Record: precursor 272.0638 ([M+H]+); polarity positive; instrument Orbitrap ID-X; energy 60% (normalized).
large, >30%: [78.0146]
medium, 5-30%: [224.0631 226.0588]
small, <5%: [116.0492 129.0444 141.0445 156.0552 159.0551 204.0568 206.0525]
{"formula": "C11H8F3N3O2", "groups": "carboxylic acid, benzene ring, pyrimidine, trifluoromethyl", "smiles": "O=C(O)CNc1nc(C(F)(F)F)nc2ccccc12"}
